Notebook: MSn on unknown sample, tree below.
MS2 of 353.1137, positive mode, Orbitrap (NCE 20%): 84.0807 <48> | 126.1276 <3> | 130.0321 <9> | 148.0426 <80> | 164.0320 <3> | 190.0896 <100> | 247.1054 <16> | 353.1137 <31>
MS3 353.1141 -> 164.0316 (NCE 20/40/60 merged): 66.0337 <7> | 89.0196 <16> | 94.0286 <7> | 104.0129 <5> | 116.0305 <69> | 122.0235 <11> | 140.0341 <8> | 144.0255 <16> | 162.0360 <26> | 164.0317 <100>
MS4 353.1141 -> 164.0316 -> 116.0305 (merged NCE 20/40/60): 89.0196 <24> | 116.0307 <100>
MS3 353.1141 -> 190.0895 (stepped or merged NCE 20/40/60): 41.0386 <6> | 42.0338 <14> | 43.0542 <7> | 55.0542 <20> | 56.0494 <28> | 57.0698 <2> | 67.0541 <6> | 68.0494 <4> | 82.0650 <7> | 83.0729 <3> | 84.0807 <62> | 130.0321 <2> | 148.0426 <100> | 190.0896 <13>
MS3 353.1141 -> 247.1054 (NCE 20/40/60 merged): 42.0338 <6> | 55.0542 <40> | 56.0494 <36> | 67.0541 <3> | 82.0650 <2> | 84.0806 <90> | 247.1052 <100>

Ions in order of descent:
C14H20F3N2O3S+ -(C8H15NO2S)-> C6H5F3NO+ -(CHFO)-> C5H4F2N+
C14H20F3N2O3S+ -(C6H4F3NO)-> C8H16NO2S+
C14H20F3N2O3S+ -(C3H6O2S)-> C11H14F3N2O+
Adduct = [M+H]+
Formula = C14H19F3N2O3S
Smiles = CC(C)S(=O)(=O)N1CCC(COc2cccc(C(F)(F)F)n2)C1
